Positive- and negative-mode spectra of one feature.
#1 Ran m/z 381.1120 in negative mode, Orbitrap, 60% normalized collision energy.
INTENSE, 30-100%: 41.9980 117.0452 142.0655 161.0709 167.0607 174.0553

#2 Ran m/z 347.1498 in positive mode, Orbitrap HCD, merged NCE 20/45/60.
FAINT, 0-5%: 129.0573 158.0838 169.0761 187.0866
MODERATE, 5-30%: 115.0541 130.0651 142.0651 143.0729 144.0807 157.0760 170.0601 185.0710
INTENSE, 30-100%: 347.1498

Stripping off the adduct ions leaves 346.1426 from 381.1120 as [M+Cl]-, 346.1425 from 347.1498 as [M+H]+.
1. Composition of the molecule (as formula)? C20H18N4O2
2. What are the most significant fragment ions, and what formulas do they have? from the [M+Cl]- precursor, 167.0607 C11H7N2-; 117.0452 C7H5N2-; 41.9980 CNO-
3. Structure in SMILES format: n1c(C)c(C(=O)NN=Cc2ccc(NC(C)=O)cc2)cc2ccccc12
